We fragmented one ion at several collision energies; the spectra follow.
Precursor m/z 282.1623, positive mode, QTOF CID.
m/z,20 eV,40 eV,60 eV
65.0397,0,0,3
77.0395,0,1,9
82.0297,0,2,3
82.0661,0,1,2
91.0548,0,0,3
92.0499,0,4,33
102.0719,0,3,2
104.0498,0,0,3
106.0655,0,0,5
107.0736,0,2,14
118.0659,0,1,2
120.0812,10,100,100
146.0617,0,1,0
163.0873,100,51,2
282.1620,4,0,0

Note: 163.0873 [C6H12FN2O2+] is the top peak at low CE, replaced by 120.0812 [C8H10N+] once the energy is high.
{"adduct": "[M+H]+", "fragments": "163.0873 C6H12FN2O2+; 120.0812 C8H10N+; 107.0736 C4H10FNO+; 92.0499 C6H6N+", "formula": "C14H20FN3O2", "smiles": "Cc1ccc(CCNC(=O)N2CC(F)CC2CO)nc1", "name": "4-fluoro-2-(hydroxymethyl)-N-[2-(5-methylpyridin-2-yl)ethyl]pyrrolidine-1-carboxamide"}
